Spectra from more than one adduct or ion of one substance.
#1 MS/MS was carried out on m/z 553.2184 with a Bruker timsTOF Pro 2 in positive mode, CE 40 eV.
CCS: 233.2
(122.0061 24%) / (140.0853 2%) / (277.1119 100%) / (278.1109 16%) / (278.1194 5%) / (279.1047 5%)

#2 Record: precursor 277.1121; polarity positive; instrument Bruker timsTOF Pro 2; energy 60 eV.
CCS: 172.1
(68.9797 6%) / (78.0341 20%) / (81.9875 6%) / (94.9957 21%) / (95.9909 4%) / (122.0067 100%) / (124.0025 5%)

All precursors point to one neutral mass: 276.1056 from 553.2184 as [2M+H]+, 276.1048 from 277.1121 as [M+H]+.
{"formula": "C13H16N4OS", "fragments": "from the [2M+H]+ precursor, 277.1119 C13H17N4OS+, 122.0061 C6H4NS+", "smiles": "CC(C)(C)Cc1nnc(NCc2cc(C#N)cs2)o1", "name": "5-({[5-(2,2-dimethylpropyl)-1,3,4-oxadiazol-2-yl]amino}methyl)thiophene-3-carbonitrile"}
